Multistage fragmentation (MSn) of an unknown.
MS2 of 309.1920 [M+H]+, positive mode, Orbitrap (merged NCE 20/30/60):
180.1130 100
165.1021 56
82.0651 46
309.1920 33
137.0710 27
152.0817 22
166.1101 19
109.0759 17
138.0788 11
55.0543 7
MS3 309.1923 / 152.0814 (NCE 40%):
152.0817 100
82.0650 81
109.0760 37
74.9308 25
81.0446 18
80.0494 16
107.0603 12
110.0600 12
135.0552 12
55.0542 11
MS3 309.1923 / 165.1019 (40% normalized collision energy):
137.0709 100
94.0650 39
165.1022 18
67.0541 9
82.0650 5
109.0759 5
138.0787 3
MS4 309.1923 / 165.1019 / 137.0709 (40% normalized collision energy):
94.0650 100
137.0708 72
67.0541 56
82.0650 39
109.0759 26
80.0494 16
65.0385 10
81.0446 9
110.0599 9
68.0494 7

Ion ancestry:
C15H25N4O3+, minus C8H15NO2 gives C7H10N3O+
C15H25N4O3+, minus C6H12N2O2 gives C9H13N2O+, minus C2H4 gives C7H9N2O+
- What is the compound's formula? C15H24N4O3
- Please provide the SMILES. O=C(NCC)N1CCCCC1c1nnc(C2CCOCC2)o1
